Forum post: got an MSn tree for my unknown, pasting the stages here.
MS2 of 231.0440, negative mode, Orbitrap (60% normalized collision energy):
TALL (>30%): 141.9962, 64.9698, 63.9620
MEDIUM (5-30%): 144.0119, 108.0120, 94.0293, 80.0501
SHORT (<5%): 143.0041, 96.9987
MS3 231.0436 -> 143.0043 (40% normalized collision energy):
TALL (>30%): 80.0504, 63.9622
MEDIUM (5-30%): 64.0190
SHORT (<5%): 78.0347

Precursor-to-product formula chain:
C8H11N2O4S- -(C3H6NO2)-> C5H5NO2S-
adduct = [M-H]-
formula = C8H12N2O4S
name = 4-(dimethylsulfamoyl)-1-methyl-1H-pyrrole-2-carboxylic acid
smiles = CN(C)S(=O)(=O)c1cc(C(=O)O)n(C)c1
